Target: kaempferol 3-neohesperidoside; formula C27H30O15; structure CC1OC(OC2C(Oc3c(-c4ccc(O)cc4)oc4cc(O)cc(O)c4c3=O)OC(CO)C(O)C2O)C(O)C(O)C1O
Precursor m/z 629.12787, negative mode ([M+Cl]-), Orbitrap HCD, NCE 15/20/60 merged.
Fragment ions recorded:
# MEDIUM (5-30%)
256.03592,285.03937 [C15H9O6-]
# LARGE (>30%)
227.03400,255.02893 [C14H7O5-],284.03149,593.14890 [C27H29O15-]
